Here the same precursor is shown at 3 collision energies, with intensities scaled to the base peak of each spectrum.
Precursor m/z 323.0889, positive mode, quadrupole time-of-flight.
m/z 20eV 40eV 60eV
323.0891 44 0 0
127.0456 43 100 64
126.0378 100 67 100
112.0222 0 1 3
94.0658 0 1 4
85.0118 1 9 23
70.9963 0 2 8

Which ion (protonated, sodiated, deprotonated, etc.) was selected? [M+H]+
Base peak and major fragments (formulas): 127.0456 C6H9NS+, 126.0378 C6H8NS+
Chemical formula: C15H18N2O2S2
Proposed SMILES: CSCC(=O)Nc1ccc(OCc2sc(C)nc2C)cc1
